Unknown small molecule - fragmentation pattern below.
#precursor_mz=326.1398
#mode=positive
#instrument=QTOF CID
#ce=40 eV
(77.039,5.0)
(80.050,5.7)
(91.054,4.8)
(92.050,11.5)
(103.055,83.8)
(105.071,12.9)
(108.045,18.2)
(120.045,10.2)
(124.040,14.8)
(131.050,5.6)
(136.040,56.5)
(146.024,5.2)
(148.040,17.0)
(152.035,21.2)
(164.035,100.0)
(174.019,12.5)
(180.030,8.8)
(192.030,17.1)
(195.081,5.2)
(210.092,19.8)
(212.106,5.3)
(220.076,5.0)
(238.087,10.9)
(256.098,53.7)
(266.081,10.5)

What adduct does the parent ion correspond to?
[M+H]+
Neutral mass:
325.1314
Which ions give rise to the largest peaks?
164.035 C8H6NO3+; 136.040 C7H6NO2+; 103.055 C8H7+
State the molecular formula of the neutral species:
C19H19NO4
What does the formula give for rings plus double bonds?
11
Can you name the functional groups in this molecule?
carboxylic acid, amide, benzene ring
Deduced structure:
CC(C)Oc1ccc(C(=O)O)cc1NC(=O)C1Cc2ccccc21
